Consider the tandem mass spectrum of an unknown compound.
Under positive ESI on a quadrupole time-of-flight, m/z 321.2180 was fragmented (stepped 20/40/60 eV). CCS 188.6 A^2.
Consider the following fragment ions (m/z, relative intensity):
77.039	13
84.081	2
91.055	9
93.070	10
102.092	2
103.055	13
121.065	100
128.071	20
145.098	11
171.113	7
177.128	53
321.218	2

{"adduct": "[M+H]+", "formula": "C18H28N2O3", "smiles": "CC(C)COc1ccc(C(C)NC(=O)N2CCC(CO)C2)cc1"}
